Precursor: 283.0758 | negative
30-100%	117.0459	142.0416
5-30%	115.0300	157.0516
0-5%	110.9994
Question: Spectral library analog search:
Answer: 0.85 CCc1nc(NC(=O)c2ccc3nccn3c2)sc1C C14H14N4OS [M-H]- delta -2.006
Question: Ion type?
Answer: [M-H]-
Question: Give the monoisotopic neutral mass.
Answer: 284.0829
Question: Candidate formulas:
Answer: C15H13ClN4 (+0.7 ppm), C10H15F3N2O2S (+8.6 ppm), C10H13FN6OS (-8.7 ppm); 44 CHNOPSFCl formulas within 10 ppm
Question: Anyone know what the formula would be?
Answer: C15H13ClN4
Question: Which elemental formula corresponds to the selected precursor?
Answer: C15H12ClN4-
Question: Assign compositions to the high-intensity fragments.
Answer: 157.0516 C8H5N4-; 142.0416 C8H4N3-
Question: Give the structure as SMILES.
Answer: Nc1nc(NCc2ccc(Cl)cc2)c2ccccc2n1
Question: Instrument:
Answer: Bruker timsTOF Pro 2
Question: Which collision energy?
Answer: 60 eV
Question: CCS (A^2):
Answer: 167.5
